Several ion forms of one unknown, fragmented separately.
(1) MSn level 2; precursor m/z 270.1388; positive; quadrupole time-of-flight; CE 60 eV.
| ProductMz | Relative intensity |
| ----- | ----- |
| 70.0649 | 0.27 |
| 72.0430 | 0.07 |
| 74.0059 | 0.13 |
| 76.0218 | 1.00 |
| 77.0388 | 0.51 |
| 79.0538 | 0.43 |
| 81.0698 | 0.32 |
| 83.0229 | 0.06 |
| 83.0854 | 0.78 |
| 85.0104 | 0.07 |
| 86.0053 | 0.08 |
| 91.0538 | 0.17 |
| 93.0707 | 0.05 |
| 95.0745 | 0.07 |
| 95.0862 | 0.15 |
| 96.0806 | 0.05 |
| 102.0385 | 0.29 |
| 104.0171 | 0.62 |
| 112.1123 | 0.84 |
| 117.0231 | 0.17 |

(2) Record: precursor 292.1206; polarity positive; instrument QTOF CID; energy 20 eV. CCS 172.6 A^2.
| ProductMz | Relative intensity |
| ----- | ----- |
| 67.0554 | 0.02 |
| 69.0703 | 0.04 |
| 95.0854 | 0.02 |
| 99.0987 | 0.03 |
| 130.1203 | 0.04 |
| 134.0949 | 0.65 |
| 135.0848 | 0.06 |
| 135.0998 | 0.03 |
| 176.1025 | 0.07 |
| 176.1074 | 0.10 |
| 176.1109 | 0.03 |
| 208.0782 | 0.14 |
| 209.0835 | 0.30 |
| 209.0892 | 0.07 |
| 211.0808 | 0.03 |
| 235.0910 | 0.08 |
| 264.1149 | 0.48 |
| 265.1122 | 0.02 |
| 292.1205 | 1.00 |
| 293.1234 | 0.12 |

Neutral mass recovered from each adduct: 269.1315 from 270.1388 as [M+H]+; 269.1314 from 292.1206 as [M+Na]+.
Empirical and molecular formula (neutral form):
C11H19N5OS
Which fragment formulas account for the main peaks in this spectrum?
from the [M+Na]+ precursor, 134.0949 C7H13NNa+, 69.0703 C5H9+
Tentative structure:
CN(C(=O)CSc1nnnn1C)C1CCCCC1
